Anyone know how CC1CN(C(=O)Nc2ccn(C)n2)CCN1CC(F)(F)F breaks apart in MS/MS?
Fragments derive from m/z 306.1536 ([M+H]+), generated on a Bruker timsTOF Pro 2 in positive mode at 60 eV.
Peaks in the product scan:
Intense (>30%): m/z 96.056 [C4H6N3+] 124.051 [C5H6N3O+]
Moderate (5-30%): m/z 106.047 [C4H6F2N+] 126.053 [C4H7F3N+]
Faint (<5%): m/z 69.009 [C2HN2O+] 81.045 83.025 [C3H3N2O+] 109.028 [C4H4F3+] 140.069 [C5H9F3N+]
